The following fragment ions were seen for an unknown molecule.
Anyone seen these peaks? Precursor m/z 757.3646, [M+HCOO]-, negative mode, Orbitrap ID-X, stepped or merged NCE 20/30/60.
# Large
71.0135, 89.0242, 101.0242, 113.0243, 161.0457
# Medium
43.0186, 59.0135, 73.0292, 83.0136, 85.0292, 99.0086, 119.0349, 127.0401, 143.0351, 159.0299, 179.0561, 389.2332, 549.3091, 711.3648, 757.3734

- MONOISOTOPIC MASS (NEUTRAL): 712.3670
- Peak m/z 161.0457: C6H9O5-
- Key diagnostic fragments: 113.0243 = hexuronic-acid or hexose ring fragment, 59.0135 = acetate or sugar cross-ring ion
- Neutral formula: C36H56O14
- Groups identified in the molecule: lactone; alcohol; methoxy; steroid-type tetracycle
- Predicted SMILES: COC1C(O)C(C)OC(OC2C(CO)OC(OC3CC(O)C4(C)C(CCC5C4CCC4(C)C(C6=CC(=O)OC6)CCC54O)C3)C(O)C2O)C1O
